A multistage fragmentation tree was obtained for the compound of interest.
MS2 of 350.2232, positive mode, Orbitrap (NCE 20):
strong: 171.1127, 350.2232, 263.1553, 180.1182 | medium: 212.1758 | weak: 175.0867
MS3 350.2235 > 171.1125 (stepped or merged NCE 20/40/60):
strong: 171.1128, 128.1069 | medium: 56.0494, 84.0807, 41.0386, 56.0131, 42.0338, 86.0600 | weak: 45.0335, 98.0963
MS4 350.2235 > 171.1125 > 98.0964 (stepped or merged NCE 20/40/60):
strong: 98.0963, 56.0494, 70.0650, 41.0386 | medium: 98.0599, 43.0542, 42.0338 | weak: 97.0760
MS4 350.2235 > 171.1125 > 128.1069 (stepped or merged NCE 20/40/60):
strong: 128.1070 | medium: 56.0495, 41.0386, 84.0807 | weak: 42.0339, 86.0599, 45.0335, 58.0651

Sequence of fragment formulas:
C19H29FN3O2+ -(C11H14FN)-> C8H15N2O2+ -(C2H3NO2)-> C6H12N+
C19H29FN3O2+ -(C11H14FN)-> C8H15N2O2+ -(CHNO)-> C7H14NO+
Adduct	[M+H]+
Formula	C19H28FN3O2
Smiles	CC(CN1CCOCC1)NC(=O)N1CCCC1Cc1ccc(F)cc1
